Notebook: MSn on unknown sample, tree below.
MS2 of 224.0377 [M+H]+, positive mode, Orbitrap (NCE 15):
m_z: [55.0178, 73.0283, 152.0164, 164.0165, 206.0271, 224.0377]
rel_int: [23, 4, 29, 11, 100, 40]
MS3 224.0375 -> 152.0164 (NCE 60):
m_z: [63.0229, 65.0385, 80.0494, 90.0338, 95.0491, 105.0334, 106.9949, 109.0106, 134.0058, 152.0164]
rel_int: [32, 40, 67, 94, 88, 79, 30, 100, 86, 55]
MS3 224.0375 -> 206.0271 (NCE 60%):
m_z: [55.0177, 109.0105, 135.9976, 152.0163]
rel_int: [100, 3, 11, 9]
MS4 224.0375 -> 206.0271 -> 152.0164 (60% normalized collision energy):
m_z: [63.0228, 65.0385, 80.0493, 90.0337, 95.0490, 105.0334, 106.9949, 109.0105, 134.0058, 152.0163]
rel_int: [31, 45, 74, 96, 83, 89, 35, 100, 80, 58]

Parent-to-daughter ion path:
C10H10NO3S+ -(C3H4O2)-> C7H6NOS+
C10H10NO3S+ -(H2O)-> C10H8NO2S+ -(C3H2O)-> C7H6NOS+
Composition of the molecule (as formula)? C10H9NO3S
Resolved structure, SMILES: O=C(O)CCn1sc2ccccc2c1=O
